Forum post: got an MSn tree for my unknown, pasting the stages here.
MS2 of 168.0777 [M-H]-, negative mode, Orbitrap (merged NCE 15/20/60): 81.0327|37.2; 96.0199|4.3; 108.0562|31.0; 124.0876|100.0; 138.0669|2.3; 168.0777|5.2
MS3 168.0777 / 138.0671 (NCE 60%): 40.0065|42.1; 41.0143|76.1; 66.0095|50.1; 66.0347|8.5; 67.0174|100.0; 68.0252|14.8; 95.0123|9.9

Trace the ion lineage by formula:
C7H10N3O2-, minus CH2O gives C6H8N3O-
Question: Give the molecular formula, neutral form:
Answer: C7H11N3O2
Question: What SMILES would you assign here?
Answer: CC(C)C(C(=O)O)c1ncn[nH]1
